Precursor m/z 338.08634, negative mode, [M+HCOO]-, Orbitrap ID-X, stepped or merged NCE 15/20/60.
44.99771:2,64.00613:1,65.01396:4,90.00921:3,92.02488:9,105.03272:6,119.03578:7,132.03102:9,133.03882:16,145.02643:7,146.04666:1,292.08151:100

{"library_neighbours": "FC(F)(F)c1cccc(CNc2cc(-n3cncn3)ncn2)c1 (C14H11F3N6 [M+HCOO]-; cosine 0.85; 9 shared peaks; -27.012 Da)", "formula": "C13H10F3N5", "neutral_losses": "CH2O2 (formic acid from the adduct) to 292.08151", "smiles": "n1cnc2[nH]ncc2c1NCc1cccc(C(F)(F)F)c1"}
